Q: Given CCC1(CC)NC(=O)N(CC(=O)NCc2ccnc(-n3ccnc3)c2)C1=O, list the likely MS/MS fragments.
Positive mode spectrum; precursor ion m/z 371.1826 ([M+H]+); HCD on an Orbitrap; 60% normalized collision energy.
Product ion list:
327.120 | 1.000 "C15H15N6O3+" / 258.099 | 0.173 "C12H12N5O2+" / 175.098 | 0.481 "C9H11N4+" / 174.090 | 0.048 / 173.082 | 0.043 "C9H9N4+" / 159.079 | 0.226 "C9H9N3+" /
158.071 | 0.198 "C9H8N3+" / 146.071 | 0.045 "C8H8N3+" / 141.102 | 0.292 "C7H13N2O+" / 131.060 | 0.131 "C8H7N2+" / 125.035 | 0.071 "C5H5N2O2+" / 112.076 | 0.120 "C6H10NO+" /
98.096 | 0.215 "C6H12N+" / 70.065 | 0.074 "C4H8N+" / 70.029 | 0.045 "C3H4NO+" / 69.070 | 0.077 "C5H9+"
